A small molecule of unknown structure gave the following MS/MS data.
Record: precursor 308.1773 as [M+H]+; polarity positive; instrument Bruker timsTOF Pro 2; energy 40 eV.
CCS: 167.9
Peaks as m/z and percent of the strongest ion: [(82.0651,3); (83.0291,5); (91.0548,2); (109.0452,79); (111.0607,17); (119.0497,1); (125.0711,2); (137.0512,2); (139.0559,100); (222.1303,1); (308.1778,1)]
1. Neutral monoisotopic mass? 307.1696
2. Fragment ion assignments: 139.0559 C8H8FO+, 111.0607 C7H8F+, 109.0452 C7H6F+
3. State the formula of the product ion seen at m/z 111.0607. C7H8F+
4. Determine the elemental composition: C16H22FN3O2
5. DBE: 7
6. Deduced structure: COc1ccc(F)cc1CN1CCC(N2CCNC2=O)CC1
